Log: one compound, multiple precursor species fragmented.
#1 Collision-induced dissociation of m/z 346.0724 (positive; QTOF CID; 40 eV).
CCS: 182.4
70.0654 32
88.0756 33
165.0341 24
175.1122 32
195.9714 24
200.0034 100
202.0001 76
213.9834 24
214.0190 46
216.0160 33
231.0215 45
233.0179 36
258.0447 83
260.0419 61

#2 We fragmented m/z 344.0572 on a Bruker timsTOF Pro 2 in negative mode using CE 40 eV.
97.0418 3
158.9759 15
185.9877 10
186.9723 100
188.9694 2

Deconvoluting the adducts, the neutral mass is 345.0651 from 346.0724 as [M+H]+, 345.0645 from 344.0572 as [M-H]-.
Determine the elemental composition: C14H17Cl2N3O3
Assigned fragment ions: from the [M-H]- precursor, 186.9723 C8H5Cl2O-, 185.9877 C8H6Cl2N-, 158.9759 C7H5Cl2-
Predicted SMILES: CC(C(=O)NC(N)=O)N1CCOC(c2ccc(Cl)c(Cl)c2)C1
